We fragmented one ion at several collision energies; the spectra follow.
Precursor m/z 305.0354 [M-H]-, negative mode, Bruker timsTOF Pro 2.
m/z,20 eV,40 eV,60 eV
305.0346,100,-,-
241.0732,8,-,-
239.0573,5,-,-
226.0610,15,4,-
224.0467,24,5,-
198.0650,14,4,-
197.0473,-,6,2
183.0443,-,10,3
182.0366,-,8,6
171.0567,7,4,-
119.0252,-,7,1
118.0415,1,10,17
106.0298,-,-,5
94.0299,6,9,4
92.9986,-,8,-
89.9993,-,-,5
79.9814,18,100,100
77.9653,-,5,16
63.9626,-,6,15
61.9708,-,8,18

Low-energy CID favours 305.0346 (C12H9N4O4S-), whereas high-energy CID favours 79.9814 (H2NO2S-).
{"formula": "C12H10N4O4S", "smiles": "Cc1oc(-c2nc(-c3ccncc3)no2)cc1S(N)(=O)=O", "name": "2-methyl-5-[3-(pyridin-4-yl)-1,2,4-oxadiazol-5-yl]furan-3-sulfonamide"}
